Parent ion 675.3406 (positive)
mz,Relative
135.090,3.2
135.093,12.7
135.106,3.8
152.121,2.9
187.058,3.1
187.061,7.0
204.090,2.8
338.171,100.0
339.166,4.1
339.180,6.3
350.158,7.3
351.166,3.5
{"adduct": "[2M+H]+", "formula": "C17H19N7O", "fragments": "338.171 C17H20N7O+; 187.061 C9H7N4O+; 135.093 C8H11N2+", "groups": "urea, pyridine, pyrazole", "smiles": "Cn1ncc2c1CCCC2NC(=O)Nc1ccc(-n2cccn2)nc1", "instrument": "Bruker timsTOF Pro 2", "collision_energy": "40 eV", "ccs": "243.8"}
